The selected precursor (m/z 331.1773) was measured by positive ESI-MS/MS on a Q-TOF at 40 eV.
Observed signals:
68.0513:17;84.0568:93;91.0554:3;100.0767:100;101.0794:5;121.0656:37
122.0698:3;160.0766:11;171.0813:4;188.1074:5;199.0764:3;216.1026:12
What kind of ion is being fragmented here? [M+H]+
Composition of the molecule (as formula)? C17H22N4O3
Putative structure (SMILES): C1C(OC)CN(C(=O)Cc2cccc(OC)c2)C1c1nncn1C
Putative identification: 1-[(2S,4R)-4-methoxy-2-(4-methyl-4H-1,2,4-triazol-3-yl)pyrrolidin-1-yl]-2-(3-methoxyphenyl)ethan-1-one
